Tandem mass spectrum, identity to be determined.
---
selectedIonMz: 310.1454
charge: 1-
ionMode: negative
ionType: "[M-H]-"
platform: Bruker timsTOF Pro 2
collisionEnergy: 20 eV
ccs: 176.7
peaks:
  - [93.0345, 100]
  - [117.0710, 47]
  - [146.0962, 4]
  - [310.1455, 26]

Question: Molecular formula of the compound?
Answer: C19H21NO3
Question: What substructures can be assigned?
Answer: carboxylic acid; tertiary amine; benzene ring; pyrrolidine
Question: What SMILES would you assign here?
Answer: O=C(O)c1ccccc1OCCN1CCC(c2ccccc2)C1
